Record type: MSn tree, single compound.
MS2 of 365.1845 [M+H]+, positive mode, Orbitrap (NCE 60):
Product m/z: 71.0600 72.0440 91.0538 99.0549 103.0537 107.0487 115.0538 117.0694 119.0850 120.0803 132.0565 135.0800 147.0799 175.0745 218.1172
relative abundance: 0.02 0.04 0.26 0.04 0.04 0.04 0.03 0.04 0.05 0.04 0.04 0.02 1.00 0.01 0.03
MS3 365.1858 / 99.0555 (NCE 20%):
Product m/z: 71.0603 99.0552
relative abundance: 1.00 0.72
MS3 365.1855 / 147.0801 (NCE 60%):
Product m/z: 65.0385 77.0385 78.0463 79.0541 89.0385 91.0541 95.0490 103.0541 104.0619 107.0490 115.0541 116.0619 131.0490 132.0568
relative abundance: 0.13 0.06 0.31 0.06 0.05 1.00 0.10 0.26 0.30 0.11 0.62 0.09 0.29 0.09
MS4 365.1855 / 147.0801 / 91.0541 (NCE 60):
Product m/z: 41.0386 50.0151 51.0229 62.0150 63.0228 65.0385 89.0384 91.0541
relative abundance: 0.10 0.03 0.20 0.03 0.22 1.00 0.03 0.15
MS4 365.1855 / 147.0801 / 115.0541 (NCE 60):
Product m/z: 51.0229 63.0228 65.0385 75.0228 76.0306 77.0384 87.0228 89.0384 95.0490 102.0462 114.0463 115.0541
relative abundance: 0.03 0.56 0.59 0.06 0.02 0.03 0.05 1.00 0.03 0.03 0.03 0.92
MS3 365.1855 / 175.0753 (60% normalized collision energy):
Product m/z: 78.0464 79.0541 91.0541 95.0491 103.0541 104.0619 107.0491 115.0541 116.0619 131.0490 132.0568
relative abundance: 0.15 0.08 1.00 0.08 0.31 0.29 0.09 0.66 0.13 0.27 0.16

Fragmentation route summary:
C22H25N2O3+, minus C18H18O2 gives C4H7N2O+
C22H25N2O3+, minus C12H14N2O2 gives C10H11O+, minus C3H4O gives C7H7+
C22H25N2O3+, minus C12H14N2O2 gives C10H11O+, minus CH4O gives C9H7+
C22H25N2O3+, minus C11H14N2O gives C11H11O2+
{"formula": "C22H24N2O3", "smiles": "COc1ccc2c(c1)C(C(=O)N1CCNC(=O)C1c1ccccc1C)CC2"}
